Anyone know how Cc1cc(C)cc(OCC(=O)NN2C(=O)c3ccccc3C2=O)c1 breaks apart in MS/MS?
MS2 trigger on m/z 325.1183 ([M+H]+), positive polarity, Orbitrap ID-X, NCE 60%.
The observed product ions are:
m/e:
207.039 130.028 91.054 105.069 131.085 123.080 180.028 79.054 133.076 148.039 107.085
Relative intensity:
100 56 20 20 12 11 10 7 7 6 5
